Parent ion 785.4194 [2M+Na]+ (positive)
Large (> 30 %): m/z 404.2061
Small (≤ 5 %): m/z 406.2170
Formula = C21H27N5O2
Precursor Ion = C42H54N10NaO4+
Fragments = 404.2061 C21H27N5NaO2+
Instrument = Bruker timsTOF Pro 2
Collision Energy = 20 eV
Ccs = 271.1
